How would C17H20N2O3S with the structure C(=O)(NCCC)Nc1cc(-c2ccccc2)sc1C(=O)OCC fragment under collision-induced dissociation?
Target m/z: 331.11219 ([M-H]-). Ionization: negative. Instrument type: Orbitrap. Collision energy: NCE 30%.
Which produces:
ions:
- [174.03803, 33, "C10H8NS-"]
- [218.02809, 6, "C11H8NO2S-"]
- [246.05940, 100, "C13H12NO2S-"]
- [285.07095, 11, "C15H13N2O2S-"]
